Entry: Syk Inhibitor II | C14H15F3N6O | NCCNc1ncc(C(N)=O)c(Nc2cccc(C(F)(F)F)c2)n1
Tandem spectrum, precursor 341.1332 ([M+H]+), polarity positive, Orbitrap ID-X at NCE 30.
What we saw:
m/z;Int.;label
341.134;6;C14H16F3N6O+
324.107;69;C14H13F3N5O+
307.081;100;C14H10F3N4O+
298.092;3;C12H11F3N5O+
281.065;7;C12H8F3N4O+
